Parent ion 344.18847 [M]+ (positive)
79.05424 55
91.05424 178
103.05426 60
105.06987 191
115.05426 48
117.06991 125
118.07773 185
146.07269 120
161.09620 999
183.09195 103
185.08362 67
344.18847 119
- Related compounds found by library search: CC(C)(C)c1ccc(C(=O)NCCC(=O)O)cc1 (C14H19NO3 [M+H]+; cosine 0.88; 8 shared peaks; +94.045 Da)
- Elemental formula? C23H24N2O
- Proposed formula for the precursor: C23H24N2O+
- Can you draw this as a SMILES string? CC(C)(C)c1ccc(C(=O)Nc2ccc(Nc3ccccc3)cc2)cc1
- Instrument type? Orbitrap ID-X, MSn scans merged into one pseudo-MS2
- Which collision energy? stepped or merged NCE 20/40/45/60
